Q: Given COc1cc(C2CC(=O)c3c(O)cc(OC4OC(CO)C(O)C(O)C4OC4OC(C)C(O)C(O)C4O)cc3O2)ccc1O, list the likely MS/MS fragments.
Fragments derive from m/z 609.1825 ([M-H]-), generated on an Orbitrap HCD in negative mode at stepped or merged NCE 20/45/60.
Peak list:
65.003=8.8 (C4HO-)
107.014=18.0 (C6H3O2-)
125.025=6.4 (C6H5O3-)
134.037=25.6 (C8H6O2-)
136.017=6.0 (C7H4O3-)
149.061=20.1 (C9H9O2-)
151.004=84.6 (C7H3O4-)
164.012=21.4 (C8H4O4-)
177.020=6.2 (C9H5O4-)
286.047=5.5 (C15H10O6-)
301.070=100.0 (C16H13O6-)
609.181=8.4 (C28H33O15-)
